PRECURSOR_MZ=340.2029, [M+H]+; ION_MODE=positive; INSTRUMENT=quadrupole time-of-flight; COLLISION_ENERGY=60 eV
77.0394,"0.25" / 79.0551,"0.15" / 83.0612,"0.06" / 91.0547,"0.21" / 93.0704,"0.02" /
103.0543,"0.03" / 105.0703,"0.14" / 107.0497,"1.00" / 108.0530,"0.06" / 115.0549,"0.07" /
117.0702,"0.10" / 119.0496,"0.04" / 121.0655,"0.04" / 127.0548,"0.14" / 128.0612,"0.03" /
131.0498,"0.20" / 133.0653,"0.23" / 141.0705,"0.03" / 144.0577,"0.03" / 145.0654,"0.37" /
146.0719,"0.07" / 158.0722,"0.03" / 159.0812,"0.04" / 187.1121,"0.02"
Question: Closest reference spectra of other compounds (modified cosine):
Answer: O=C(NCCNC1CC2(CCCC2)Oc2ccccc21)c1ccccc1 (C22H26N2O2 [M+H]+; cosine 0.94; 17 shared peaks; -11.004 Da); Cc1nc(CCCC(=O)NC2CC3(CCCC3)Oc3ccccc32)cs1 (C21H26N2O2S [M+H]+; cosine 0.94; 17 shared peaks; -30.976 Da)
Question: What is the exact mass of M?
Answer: 339.1947
Question: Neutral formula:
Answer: C20H25N3O2
Question: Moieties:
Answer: amide, benzene ring, pyrazole
Question: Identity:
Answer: N-{3,4-dihydrospiro[1-benzopyran-2,1'-cyclopentan]-4-yl}-3-(4-methyl-1H-pyrazol-1-yl)propanamide
Question: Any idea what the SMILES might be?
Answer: Cc1cnn(CCC(=O)NC2CC3(CCCC3)Oc3ccccc32)c1
